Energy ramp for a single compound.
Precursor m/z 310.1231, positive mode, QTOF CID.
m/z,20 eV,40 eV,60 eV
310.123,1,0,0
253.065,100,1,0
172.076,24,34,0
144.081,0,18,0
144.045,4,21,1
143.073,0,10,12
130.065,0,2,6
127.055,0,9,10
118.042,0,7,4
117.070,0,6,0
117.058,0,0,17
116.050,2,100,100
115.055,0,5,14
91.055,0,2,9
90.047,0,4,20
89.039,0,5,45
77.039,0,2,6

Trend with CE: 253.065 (C11H13N2O3S+) dominant early, 116.050 (C8H6N+) dominant late.
Q: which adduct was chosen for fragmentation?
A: [M+H]+
Q: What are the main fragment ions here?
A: 253.065 C11H13N2O3S+; 172.076 C11H10NO+; 144.081 C10H10N+; 144.045 C9H6NO+; 143.073 C10H9N+; 117.058 C8H7N+; 116.050 C8H6N+; 90.047 C7H6+
Q: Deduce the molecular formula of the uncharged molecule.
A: C14H19N3O3S
Q: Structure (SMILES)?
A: NS(=O)(=O)N(Cc1ccc(C(=O)NC2CC2)cc1)C1CC1
Q: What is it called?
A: N-cyclopropyl-4-{[cyclopropyl(sulfamoyl)amino]methyl}benzamide
